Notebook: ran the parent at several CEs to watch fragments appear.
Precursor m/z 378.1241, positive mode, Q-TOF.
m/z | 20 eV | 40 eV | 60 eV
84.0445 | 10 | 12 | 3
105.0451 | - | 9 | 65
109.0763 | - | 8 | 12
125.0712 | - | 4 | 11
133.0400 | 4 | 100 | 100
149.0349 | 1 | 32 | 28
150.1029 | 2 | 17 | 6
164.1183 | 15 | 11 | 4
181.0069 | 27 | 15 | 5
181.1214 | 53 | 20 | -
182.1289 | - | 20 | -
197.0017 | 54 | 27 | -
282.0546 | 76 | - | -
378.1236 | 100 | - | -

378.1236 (C16H20N5O4S+) dominates at low energy and 133.0400 (C7H5N2O+) at high energy.
Adduct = [M+H]+
Fragments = 282.0546 C11H12N3O4S+; 197.0017 C7H5N2O3S+; 182.1289 C9H16N3O+; 181.0069 C7H5N2O2S+; 164.1183 C9H14N3+; 150.1029 C8H12N3+; 133.0400 C7H5N2O+; 125.0712 C6H9N2O+
Formula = C16H19N5O4S
Smiles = CCn1cc(C2OCCC2NS(=O)(=O)c2ccc3[nH]c(=O)[nH]c3c2)cn1
